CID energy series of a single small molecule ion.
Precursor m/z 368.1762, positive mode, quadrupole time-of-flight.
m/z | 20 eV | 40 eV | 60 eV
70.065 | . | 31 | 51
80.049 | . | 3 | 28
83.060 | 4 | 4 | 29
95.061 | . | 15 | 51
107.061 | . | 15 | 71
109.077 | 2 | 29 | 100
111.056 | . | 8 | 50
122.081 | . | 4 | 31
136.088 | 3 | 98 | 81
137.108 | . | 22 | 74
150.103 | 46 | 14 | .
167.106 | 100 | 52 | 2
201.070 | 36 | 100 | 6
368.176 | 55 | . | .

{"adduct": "[M+H]+", "formula": "C16H25N5O3S", "name": "4-[(3,5-diethyl-1-methyl-1H-pyrazol-4-yl)sulfonyl]-2-(1-methyl-1H-pyrazol-4-yl)morpholine", "smiles": "CCc1nn(C)c(CC)c1S(=O)(=O)N1CCOC(c2cnn(C)c2)C1"}
